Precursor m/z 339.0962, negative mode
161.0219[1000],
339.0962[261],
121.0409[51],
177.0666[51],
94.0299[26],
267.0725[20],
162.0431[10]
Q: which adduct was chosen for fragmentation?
[M-H]-
Formulas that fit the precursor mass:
C16H15F3N2O3 (0.0 ppm), C14H17F5N2S (+0.6 ppm), C11H18F2N4O4S (+5.3 ppm), C18H16N2O5 (-7.2 ppm), C12H11F3N8O (+7.9 ppm); 89 CHNOPSFCl formulas within 10 ppm
So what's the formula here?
C16H15F3N2O3
What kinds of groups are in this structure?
amide; benzene ring; pyridine; trifluoromethyl
Structure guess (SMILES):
CC(Oc1ccccc1C(F)(F)F)C(=O)NCc1ccnc(O)c1
MS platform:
Bruker timsTOF Pro 2
CE:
stepped 20/40/60 eV
Collision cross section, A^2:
171.4
